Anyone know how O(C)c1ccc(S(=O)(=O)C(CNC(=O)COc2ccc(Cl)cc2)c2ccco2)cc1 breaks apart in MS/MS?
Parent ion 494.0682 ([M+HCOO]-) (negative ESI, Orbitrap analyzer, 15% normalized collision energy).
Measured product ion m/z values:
44.998(8)
171.011(24)
184.016(100)
251.037(19)
448.062(6) C21H19ClNO6S-
